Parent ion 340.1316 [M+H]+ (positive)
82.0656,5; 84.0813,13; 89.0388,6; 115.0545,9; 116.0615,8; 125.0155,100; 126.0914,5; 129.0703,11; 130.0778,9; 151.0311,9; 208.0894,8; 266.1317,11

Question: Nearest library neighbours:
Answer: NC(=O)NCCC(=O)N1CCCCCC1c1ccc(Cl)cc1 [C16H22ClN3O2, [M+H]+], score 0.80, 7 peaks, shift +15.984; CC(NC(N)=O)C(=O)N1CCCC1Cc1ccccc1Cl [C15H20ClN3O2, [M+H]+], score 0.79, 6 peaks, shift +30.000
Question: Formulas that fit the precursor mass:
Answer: C13H23FNO6P (-1.1 ppm), C17H22ClNO4 (+1.7 ppm), C11H23ClN5O3P (+4.8 ppm), C15H19ClFN5O (-5.6 ppm), C10H19ClFN7O3 (+6.3 ppm); 58 CHNOPSFCl formulas within 10 ppm
Question: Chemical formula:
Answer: C17H22ClNO4
Question: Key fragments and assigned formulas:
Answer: 266.1317 C15H21ClNO+; 125.0155 C7H6Cl+; 84.0813 C5H10N+
Question: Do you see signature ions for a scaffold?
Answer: 125.0155 = chlorobenzyl; 84.0813 = tetrahydropyridinium (piperidine type)
Question: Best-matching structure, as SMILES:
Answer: COC(C)(C(=O)O)C(=O)N1CCC(Cc2ccccc2Cl)CC1
Question: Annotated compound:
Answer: 3-{4-[(2-chlorophenyl)methyl]piperidin-1-yl}-2-methoxy-2-methyl-3-oxopropanoic acid
Question: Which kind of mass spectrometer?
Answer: Bruker timsTOF Pro 2
Question: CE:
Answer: 60 eV
Question: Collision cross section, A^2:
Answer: 180.1
